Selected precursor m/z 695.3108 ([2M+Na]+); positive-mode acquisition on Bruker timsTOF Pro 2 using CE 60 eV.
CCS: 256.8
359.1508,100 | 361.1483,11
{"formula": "C18H25ClN2O2"}
